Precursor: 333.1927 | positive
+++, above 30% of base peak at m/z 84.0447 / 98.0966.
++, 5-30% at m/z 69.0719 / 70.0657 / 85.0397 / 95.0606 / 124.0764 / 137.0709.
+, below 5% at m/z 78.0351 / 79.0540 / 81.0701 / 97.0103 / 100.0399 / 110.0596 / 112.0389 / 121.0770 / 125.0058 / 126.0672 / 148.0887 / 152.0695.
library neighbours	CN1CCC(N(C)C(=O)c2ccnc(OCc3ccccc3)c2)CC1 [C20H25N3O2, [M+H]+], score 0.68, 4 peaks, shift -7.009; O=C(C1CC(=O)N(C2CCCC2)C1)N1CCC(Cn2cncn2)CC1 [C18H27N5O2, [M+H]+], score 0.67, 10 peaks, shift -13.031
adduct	[M+H]+
formula	C17H24N4O3
fragments	137.0709 C7H9N2O+; 98.0966 C6H12N+; 84.0447 C4H6NO+
smiles	C1(C(=O)NC2(c3noc(C)n3)CCC2)CC(=O)N(C2CCCC2)C1
instrument	Bruker timsTOF Pro 2
collision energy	60 eV
ccs	180.6
